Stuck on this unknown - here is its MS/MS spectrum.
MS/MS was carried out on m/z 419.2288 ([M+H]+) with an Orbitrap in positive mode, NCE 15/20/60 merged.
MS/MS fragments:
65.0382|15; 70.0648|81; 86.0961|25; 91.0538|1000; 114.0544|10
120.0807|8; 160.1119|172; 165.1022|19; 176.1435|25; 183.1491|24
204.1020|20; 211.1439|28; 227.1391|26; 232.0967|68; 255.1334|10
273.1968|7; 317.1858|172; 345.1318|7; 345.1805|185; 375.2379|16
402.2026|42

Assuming [M+H]+, what neutral mass results? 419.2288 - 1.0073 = 418.2215 Da.
48 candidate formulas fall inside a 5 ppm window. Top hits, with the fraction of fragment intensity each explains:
C21H30N4O5 -0.2 ppm, 99%
C19H32F2N4O2S +0.3 ppm, 99%
C20H36FN2O2PS -0.9 ppm, 95%
C14H30N10O3S -1.9 ppm, 94%
Rather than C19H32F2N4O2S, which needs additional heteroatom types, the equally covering C21H30N4O5 is selected (-0.2 ppm, RDBE 9).
Explaining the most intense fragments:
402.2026 C21H28N3O5+, loss of ammonia (H3N)
345.1805 C19H25N2O4+, loss of C2H6N2O
317.1858 C18H25N2O3+, loss of C3H6N2O2
232.0967 C13H14NO3+, loss of C8H17N3O2
160.1119 C11H14N+, loss of C10H17N3O5
91.0538 C7H7+, loss of C14H24N4O5; benzyl/tropylium
70.0648 C4H8N+, loss of C17H23N3O5; pyrrolinium (proline/pyrrolidine immonium)
Name: Z-Pro-leu-gly-NH2; Formula: C21H30N4O5; SMILES: CC(C)CC(NC(=O)C1CCCN1C(=O)OCc1ccccc1)C(=O)NCC(N)=O
